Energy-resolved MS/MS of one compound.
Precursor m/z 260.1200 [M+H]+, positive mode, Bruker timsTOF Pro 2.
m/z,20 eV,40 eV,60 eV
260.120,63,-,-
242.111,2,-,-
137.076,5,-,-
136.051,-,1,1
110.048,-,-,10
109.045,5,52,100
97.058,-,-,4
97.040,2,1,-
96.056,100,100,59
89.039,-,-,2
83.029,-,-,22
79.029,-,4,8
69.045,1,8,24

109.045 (C7H6F+) becomes the base peak at high energy, while 96.056 (C4H6N3+) holds that role at low energy.
{"fragments": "109.045 C7H6F+, 96.056 C4H6N3+", "formula": "C14H14FN3O", "smiles": "CC(Cc1cccc(F)c1)C(=O)Nc1cnccn1", "name": "3-(3-fluorophenyl)-2-methyl-N-(pyrazin-2-yl)propanamide"}
